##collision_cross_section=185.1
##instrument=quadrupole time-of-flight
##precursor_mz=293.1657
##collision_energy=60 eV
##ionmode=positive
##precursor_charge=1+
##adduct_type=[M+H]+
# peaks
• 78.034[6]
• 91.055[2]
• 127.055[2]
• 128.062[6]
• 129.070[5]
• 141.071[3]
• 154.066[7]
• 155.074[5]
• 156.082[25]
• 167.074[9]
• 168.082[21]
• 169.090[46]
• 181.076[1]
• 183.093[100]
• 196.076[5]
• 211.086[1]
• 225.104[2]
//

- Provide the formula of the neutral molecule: C19H20N2O
- Tentative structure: O=C(CC1C=CCC1)NCc1ccc(-c2cccnc2)cc1
- Structure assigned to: 2-(cyclopent-2-en-1-yl)-N-{[4-(pyridin-3-yl)phenyl]methyl}acetamide
